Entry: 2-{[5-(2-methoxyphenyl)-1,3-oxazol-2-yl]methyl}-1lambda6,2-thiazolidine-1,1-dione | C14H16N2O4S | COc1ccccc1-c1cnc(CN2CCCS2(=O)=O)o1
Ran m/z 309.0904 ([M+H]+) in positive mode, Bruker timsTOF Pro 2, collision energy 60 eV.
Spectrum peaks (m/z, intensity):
#Ion m/z	Abundance
77.039	53
79.055	35
92.026	7
103.055	41
105.070	100
118.042	6
133.065	8
135.045	96
Ion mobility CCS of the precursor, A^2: 169.9
